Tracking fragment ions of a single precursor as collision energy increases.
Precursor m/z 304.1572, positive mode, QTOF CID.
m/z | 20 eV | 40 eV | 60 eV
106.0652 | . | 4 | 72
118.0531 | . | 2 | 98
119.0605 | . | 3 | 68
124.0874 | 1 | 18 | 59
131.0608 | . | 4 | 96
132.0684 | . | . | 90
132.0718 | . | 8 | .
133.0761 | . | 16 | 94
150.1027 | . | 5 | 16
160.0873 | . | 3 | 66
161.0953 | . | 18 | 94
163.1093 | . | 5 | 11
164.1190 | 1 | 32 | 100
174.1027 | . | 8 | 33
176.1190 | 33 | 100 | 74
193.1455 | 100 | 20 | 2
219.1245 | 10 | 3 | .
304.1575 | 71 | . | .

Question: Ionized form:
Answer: [M+H]+
Question: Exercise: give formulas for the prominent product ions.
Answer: 174.1027 C10H12N3+; 160.0873 C9H10N3+; 150.1027 C8H12N3+; 133.0761 C8H9N2+; 131.0608 C8H7N2+; 124.0874 C6H10N3+; 119.0605 C7H7N2+
Question: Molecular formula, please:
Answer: C15H18FN5O
Question: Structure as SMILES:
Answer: [nH]1cc(F)cc1C(=O)N1CCCC1c1ccc(N(C)C)nn1
Question: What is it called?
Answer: 6-[1-(4-fluoro-1H-pyrrole-2-carbonyl)pyrrolidin-2-yl]-N,N-dimethylpyridazin-3-amine
